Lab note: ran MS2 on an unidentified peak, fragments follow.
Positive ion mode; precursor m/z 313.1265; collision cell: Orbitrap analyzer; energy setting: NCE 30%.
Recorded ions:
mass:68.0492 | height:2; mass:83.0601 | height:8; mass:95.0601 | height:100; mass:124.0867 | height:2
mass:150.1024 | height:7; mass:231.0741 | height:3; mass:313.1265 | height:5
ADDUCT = [M+H]+
NEUTRAL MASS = 312.1198
PRECURSOR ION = C14H16F3N4O+
FRAGMENTS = 150.1024 C8H12N3+; 95.0601 C5H7N2+; 83.0601 C4H7N2+
FORMULA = C14H15F3N4O
RDBE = 8
GROUPS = tertiary amine, pyridine, imidazole, trifluoromethyl
SMILES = Cn1cncc1CN1CC(Oc2ccnc(C(F)(F)F)c2)C1
